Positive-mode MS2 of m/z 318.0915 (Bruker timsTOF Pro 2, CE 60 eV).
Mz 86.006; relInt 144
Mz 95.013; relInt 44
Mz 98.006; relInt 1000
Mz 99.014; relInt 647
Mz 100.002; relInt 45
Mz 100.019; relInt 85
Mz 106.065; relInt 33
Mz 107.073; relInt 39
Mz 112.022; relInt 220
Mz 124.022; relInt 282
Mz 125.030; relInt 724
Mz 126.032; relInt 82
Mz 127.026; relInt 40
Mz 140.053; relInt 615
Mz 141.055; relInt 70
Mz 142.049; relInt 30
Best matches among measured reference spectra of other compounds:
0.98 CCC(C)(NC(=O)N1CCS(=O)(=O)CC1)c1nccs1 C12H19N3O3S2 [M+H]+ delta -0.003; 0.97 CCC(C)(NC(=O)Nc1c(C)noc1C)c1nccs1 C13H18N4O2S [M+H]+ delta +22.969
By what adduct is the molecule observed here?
[M+H]+
Composition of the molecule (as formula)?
C15H15N3O3S
Identify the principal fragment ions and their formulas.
140.053 C7H10NS+, 125.030 C6H7NS+, 124.022 C6H6NS+, 112.022 C5H6NS+, 86.006 C3H4NS+
Best-matching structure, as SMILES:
CCC(C)(NC(=O)c1cc(-c2ccco2)on1)c1nccs1
